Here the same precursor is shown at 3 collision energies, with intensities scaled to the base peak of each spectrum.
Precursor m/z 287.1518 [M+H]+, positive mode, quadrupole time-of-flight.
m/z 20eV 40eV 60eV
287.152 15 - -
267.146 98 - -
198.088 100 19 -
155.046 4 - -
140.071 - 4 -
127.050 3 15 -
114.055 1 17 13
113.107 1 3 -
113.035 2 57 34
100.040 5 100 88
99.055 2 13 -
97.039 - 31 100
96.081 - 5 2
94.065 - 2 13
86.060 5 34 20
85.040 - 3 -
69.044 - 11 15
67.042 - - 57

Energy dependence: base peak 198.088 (C8H12N3O3+) at low CE -> 97.039 (C4H5N2O+) at high CE.
Q: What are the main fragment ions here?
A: 267.146 C12H19N4O3+; 198.088 C8H12N3O3+; 127.050 C5H7N2O2+; 114.055 C5H8NO2+; 113.035 C4H5N2O2+; 100.040 C4H6NO2+; 99.055 C4H7N2O+; 97.039 C4H5N2O+
Q: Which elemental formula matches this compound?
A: C12H19FN4O3
Q: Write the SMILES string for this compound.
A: C1NCCN(C(=O)COCc2nc(C)no2)CC1(C)F
